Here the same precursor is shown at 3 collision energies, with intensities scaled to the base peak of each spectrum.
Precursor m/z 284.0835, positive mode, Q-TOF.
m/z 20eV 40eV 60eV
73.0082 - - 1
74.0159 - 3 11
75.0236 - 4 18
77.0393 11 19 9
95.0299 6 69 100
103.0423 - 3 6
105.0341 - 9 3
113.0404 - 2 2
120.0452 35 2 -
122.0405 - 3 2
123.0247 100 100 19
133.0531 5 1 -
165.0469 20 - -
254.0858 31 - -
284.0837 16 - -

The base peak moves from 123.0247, C7H4FO+, at the lowest energy to 95.0299, C6H4F+, at the highest.
1. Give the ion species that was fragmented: [M+H]+
2. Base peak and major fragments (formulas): 123.0247 C7H4FO+; 95.0299 C6H4F+
3. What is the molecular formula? C15H10FN3O2
4. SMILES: O=C(Nc1nonc1-c1ccccc1)c1cccc(F)c1
5. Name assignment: 3-fluoro-N-(4-phenyl-1,2,5-oxadiazol-3-yl)benzamide
